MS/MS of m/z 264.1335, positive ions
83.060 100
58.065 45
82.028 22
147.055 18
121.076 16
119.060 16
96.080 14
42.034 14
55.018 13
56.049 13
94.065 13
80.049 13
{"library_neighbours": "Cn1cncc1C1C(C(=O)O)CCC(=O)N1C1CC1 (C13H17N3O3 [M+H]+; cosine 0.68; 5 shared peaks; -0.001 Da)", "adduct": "[M+H]+", "candidate_formulas": "C8H18ClN7O (+0.3 ppm), C8H17F4N3O2 (+2.0 ppm), C13H17N3O3 (-2.9 ppm), C13H20ClF2N (+3.8 ppm); 6 CHNOPSFCl formulas within 5 ppm", "formula": "C13H17N3O3", "fragments": "147.055 C8H7N2O+, 121.076 C7H9N2+, 119.060 C7H7N2+, 96.080 C6H10N+, 83.060 C4H7N2+, 82.028 C4H4NO+, 58.065 C3H8N+, 42.034 C2H4N+", "smiles": "c1cnn(C)c1C1C(C(=O)O)CCC(=O)N1C1CC1", "name": "1-cyclopropyl-2-(1-methyl-1H-pyrazol-5-yl)-6-oxopiperidine-3-carboxylic acid", "instrument": "Orbitrap ID-X", "collision_energy": "60% (normalized)"}
